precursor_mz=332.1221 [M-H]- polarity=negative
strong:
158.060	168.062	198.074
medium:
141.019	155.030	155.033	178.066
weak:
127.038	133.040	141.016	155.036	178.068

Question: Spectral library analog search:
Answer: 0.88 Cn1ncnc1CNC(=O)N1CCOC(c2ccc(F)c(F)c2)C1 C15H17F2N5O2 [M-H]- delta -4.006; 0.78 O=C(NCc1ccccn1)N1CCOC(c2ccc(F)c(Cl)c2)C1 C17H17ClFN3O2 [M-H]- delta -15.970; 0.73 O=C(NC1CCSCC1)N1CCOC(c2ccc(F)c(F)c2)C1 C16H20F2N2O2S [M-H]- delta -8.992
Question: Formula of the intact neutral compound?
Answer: C17H17F2N3O2
Question: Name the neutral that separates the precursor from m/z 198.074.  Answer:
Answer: C7H6N2O
Question: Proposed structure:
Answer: O=C(NCc1cccnc1)N1CCOC(c2ccc(F)c(F)c2)C1
Question: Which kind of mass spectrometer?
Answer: Bruker timsTOF Pro 2
Question: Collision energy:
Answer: 20 eV
Question: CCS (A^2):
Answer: 178.9
